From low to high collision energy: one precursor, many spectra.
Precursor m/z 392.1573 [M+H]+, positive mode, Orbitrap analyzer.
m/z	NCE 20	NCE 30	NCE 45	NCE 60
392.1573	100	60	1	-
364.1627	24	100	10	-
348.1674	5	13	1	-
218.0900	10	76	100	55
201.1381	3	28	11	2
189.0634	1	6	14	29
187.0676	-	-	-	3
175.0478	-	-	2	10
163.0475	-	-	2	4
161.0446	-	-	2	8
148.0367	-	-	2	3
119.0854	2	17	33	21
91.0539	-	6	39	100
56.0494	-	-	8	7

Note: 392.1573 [C20H21F3N3O2+] is the top peak at low CE, replaced by 91.0539 [C7H7+] once the energy is high.
Molecular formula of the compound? C20H20F3N3O2. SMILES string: CCC(C(=O)N1CCN(c2ccnc(C(F)(F)F)c2)C(=O)C1)c1ccccc1.
